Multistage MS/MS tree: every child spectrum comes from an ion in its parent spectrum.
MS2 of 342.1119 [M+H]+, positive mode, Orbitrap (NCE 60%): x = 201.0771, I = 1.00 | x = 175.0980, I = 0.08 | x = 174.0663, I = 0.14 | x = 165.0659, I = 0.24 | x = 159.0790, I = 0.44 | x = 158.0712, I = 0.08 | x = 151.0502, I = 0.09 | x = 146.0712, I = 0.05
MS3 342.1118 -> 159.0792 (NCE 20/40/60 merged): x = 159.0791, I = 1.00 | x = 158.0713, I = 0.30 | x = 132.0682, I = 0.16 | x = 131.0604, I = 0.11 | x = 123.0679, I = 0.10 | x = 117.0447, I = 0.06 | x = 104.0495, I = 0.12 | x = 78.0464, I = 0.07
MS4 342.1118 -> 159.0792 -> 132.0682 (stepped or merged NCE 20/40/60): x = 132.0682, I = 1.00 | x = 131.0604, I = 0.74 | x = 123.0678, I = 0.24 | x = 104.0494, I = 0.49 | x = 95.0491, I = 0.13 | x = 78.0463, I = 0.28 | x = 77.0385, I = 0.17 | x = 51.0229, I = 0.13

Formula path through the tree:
C17H17ClN5O+ -(C8H8ClN2O)-> C9H9N3+ -(CHN)-> C8H8N2+
formula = C17H16ClN5O
smiles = O=C(NCc1cccc(Cl)c1)NCc1ccnc(-n2ccnc2)c1
